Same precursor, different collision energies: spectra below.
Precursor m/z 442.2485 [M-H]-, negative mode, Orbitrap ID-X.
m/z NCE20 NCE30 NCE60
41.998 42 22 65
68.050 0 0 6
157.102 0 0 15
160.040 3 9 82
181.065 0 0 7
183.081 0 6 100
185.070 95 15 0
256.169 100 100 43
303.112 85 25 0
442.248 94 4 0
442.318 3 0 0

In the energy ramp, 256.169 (C17H22NO-) starts as the base peak and 183.081 (C13H11O-) ends as it.
{"fragments": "303.112 C19H15N2O2-; 256.169 C17H22NO-; 185.070 C11H9N2O-; 183.081 C13H11O-; 160.040 C9H6NO2-; 157.102 C12H13-; 41.998 CNO-", "formula": "C28H33N3O2", "smiles": "CCCCN1C(=O)c2ccccc2C(C(=O)NCCc2c[nH]c3ccccc23)C12CCCC2", "name": "EiM08-30567"}
